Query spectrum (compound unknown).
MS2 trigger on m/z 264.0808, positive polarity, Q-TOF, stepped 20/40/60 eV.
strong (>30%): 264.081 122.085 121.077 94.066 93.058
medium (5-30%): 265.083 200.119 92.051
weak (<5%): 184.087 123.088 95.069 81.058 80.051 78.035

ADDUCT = [M+H]+
NEUTRAL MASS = 263.0728
FORMULA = C12H13N3O2S
GROUPS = sulfonamide; pyridine
SMILES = Cc1cccc(N(C)S(=O)(=O)c2cccnc2)n1
NAME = N-methyl-N-(6-methylpyridin-2-yl)pyridine-3-sulfonamide
